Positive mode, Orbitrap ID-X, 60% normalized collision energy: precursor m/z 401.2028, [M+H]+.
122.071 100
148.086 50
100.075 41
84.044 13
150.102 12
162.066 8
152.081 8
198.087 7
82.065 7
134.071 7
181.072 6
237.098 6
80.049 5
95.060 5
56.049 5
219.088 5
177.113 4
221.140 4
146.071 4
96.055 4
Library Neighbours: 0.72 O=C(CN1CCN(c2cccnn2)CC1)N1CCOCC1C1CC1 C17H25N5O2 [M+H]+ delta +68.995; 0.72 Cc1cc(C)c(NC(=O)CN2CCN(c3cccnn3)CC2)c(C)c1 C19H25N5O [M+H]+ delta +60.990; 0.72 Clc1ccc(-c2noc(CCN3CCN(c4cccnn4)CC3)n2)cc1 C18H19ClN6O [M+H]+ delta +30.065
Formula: C18H24N8O3
Fragments: 162.066 C8H8N3O+, 150.102 C8H12N3+, 148.086 C8H10N3+, 134.071 C7H8N3+, 122.071 C6H8N3+, 100.075 C5H10NO+, 84.044 C4H6NO+, 82.065 C5H8N+
Smiles: C(O)(CN1CCN(c2ncccn2)CC1)Cn1cnc2c1c(=O)n(C)c(=O)n2C
